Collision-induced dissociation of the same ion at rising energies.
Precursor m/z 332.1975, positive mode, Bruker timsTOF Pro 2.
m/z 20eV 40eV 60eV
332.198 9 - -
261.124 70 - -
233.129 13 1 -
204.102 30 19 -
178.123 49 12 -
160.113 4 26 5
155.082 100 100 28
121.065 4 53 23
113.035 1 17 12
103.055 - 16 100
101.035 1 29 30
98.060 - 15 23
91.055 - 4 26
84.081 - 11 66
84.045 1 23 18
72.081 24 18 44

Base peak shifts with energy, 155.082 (C7H11N2O2+) first, then 103.055 (C8H7+) at the top of the ramp.
adduct	[M+H]+
formula	C18H25N3O3
smiles	CC1CN(C(=O)NCC(=O)N2CCCC2)CC(c2ccccc2)O1
